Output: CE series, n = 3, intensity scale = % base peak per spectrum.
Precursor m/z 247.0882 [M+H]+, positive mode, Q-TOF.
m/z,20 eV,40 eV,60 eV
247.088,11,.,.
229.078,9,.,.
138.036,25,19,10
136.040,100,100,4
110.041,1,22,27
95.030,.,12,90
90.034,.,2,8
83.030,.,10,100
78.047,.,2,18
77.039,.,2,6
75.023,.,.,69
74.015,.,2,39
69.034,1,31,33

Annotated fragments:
138.036 C7H5FNO+; 136.040 C7H6NO2+; 110.041 C6H5FN+; 95.030 C6H4F+; 75.023 C6H3+; 74.015 C6H2+
Give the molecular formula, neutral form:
C13H11FN2O2
Identify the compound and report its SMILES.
c1(C2CC2)cc(C(=O)Nc2cccc(F)c2)no1
